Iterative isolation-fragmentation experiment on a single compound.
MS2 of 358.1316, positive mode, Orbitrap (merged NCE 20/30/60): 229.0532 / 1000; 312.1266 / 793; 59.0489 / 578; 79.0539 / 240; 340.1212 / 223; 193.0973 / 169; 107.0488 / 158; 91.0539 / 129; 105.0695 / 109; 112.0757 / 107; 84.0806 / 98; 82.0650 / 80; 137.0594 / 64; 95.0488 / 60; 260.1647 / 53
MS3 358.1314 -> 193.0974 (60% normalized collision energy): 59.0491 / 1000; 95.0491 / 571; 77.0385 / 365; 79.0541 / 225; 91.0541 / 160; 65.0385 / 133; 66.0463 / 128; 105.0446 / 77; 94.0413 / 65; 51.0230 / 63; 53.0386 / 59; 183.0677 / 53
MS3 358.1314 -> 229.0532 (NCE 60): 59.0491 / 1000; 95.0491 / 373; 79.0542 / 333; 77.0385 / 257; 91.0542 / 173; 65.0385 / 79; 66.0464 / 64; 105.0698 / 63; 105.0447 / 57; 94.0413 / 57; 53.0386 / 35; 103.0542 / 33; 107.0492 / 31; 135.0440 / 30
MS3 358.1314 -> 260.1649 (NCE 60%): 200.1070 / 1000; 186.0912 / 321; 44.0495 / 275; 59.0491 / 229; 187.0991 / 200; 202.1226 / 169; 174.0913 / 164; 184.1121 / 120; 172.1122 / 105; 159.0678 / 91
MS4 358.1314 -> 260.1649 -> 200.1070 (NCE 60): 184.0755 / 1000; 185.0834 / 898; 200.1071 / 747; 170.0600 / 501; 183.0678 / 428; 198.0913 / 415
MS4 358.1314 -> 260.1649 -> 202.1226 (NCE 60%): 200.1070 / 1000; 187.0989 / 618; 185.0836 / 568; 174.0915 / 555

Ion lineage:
C16H24NO6S+ -(C6H11NO2)-> C10H13O4S+
What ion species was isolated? [M+H]+. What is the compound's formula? C16H23NO6S. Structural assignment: COCCOc1ccc(S(=O)(=O)N2CCCC(C(=O)O)C2)cc1C.
